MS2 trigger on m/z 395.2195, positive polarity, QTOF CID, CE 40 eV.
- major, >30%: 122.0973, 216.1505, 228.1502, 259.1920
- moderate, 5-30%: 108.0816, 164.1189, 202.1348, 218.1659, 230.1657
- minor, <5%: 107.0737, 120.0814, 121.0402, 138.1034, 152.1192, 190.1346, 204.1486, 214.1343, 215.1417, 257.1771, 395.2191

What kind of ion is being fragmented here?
[M+H]+
Monoisotopic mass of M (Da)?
394.2117
What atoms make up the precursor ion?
C21H27N6O2+
What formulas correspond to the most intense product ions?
259.1920 C15H23N4+; 230.1657 C14H20N3+; 228.1502 C14H18N3+; 218.1659 C13H20N3+; 216.1505 C13H18N3+; 202.1348 C12H16N3+; 122.0973 C8H12N+; 108.0816 C7H10N+
Calculated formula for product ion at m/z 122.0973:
C8H12N+
Lost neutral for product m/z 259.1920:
C6H4N2O2
Which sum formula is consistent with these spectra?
C21H26N6O2
What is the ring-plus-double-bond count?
12
List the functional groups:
tertiary amine; piperidine; furan
Candidate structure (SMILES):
c1coc(-c2noc(CN3CCC4(CC3)CC4c3nnc4n3CCCCC4)n2)c1
